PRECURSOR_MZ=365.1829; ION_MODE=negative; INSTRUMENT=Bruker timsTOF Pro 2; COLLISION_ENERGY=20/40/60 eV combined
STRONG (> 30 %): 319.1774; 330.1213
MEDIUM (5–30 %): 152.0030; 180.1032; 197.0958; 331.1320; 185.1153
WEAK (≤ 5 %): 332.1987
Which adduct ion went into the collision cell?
[M+HCOO]-
State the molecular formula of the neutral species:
C16H24N4O3
Can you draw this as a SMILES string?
CCOc1cncc(N2CCC(C3OCCC3C(N)=O)CC2)n1
Name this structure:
(2R,3S)-2-[1-(6-ethoxypyrazin-2-yl)piperidin-4-yl]oxolane-3-carboxamide
